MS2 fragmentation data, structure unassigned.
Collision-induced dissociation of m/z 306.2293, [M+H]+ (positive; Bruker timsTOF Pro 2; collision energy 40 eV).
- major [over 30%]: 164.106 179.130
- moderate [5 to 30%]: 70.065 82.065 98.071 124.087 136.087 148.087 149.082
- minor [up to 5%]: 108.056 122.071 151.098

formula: C16H27N5O
smiles: Cc1cc(N2CCN(CC(=O)N3CCCC(C)C3)CC2)n[nH]1
name: 2-[4-(5-methyl-1H-pyrazol-3-yl)piperazin-1-yl]-1-(3-methylpiperidin-1-yl)ethan-1-one
